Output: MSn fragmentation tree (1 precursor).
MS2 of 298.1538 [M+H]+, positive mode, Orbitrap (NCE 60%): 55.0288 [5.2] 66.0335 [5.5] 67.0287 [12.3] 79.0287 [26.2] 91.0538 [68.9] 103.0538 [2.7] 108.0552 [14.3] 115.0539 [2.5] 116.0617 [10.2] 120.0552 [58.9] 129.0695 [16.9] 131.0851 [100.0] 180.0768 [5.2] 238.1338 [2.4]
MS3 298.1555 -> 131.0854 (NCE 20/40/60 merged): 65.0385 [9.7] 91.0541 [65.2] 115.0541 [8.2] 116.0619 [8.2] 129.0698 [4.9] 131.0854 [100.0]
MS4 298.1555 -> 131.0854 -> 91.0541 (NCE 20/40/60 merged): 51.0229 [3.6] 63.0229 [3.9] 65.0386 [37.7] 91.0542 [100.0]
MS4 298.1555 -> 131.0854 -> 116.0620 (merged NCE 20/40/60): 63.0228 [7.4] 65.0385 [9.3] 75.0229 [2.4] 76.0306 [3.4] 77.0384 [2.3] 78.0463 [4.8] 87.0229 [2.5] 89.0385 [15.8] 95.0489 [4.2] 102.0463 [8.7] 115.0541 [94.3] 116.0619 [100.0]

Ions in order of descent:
C17H20N3O2+ -(C7H9N3O2)-> C10H11+ -(C3H4)-> C7H7+
C17H20N3O2+ -(C7H9N3O2)-> C10H11+ -(CH3)-> C9H8+
formula	C17H19N3O2
smiles	Cc1cc(C(=O)OC)nc(N2CCC(c3ccccc3)C2)n1
